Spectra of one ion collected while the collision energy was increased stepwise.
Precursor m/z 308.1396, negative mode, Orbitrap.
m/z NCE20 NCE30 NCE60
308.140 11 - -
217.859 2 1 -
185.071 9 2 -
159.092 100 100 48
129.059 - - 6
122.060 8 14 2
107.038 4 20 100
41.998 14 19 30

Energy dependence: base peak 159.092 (C10H11N2-) at low CE -> 107.038 (C6H5NO-) at high CE.
ADDUCT	[M-H]-
FRAGMENTS	159.092 C10H11N2-; 122.060 C7H8NO-; 107.038 C6H5NO-; 41.998 CNO-
FORMULA	C18H19N3O2
CLASS	Benzenoids > Benzene and substituted derivatives
NAME	1-[2-(1H-indol-3-yl)ethyl]-3-(2-methoxyphenyl)urea
SMILES	COc1ccccc1NC(=O)NCCc1c[nH]c2ccccc12
